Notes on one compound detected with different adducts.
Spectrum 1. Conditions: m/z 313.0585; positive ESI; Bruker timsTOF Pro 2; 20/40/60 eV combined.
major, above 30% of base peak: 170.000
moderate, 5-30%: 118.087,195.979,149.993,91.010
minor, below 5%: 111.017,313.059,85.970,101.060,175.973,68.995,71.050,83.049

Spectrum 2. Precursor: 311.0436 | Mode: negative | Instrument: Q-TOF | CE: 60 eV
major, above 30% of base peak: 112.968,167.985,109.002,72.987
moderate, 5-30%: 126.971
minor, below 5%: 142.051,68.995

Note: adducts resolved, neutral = 312.0512 from 313.0585 as [M+H]+, 312.0509 from 311.0436 as [M-H]-.
1. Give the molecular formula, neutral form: C9H11F3N4O3S
2. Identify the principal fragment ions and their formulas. from the [M-H]- precursor, 167.985 C3HF3N3S-, 68.995 CF3-
3. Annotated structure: O=C(Nc1nnc(C(F)(F)F)s1)NC1(CO)CCOC1
